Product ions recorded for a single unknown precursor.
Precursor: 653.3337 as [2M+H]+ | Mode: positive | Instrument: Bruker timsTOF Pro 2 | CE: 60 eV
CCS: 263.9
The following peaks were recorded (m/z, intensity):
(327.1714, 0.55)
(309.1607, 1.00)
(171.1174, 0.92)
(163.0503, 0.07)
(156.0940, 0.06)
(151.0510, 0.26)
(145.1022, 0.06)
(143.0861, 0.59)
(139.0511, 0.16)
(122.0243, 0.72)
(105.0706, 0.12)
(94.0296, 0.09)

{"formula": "C19H22N2O3", "smiles": "Cc1cccc(CC2(O)CCN(C(=O)c3cc[nH]c(=O)c3)CC2)c1"}
